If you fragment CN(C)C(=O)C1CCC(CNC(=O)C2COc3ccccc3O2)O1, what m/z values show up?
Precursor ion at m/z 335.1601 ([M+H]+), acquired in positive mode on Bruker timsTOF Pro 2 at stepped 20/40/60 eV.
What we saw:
# large [> 30 %]
135.0445 [C8H7O2+]	156.1024 [C8H14NO2+]	335.1611 [C17H23N2O5+]
# medium [5–30 %]
72.0451 [C3H6NO+]	82.0658 [C5H8N+]	100.0762 [C5H10NO+]	102.0556 [C4H8NO2+]	107.0496 [C7H7O+]	110.0606 [C6H8NO+]	110.0970 [C7H12N+]	138.0918 [C8H12NO+]	262.1079 [C14H16NO4+]	317.1505 [C17H21N2O4+]
# small [≤ 5 %]
77.0392 [C6H5+]	83.0499 [C5H7O+]	94.0659 [C6H8N+]	126.0919 [C7H12NO+]	128.1076 [C7H14NO+]	180.0658 [C9H10NO3+]	272.0924 [C15H14NO4+]
Ion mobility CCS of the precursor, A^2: 177.6
